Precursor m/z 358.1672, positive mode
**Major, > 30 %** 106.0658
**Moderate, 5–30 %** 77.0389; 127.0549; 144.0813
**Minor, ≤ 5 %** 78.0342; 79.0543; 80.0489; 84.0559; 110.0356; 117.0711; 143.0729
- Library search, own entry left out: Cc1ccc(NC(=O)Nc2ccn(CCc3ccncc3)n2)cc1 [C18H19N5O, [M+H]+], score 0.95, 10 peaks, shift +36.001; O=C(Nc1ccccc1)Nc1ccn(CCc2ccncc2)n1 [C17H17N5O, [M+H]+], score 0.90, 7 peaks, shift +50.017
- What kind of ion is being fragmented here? [M+H]+
- What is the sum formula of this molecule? C21H19N5O
- Assign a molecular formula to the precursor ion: C21H20N5O+
- Which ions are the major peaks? 144.0813 C10H10N+; 127.0549 C10H7+; 110.0356 C4H4N3O+; 106.0658 C7H8N+; 77.0389 C6H5+
- Proposed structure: O=C(Nc1ccn(CCc2ccncc2)n1)Nc1cccc2ccccc12
- Common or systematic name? 1-(naphthalen-1-yl)-3-{1-[2-(pyridin-4-yl)ethyl]-1H-pyrazol-3-yl}urea
- MS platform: Bruker timsTOF Pro 2
- Which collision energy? 60 eV
- CCS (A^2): 180.2
